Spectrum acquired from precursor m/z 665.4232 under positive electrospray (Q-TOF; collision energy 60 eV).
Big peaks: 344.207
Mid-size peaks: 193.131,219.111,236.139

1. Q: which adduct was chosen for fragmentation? [2M+Na]+
2. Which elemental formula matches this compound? C16H27N5O2
3. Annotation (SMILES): CC(NC(=O)NCCC(=O)N1CCCCC1C)c1cnn(C)c1
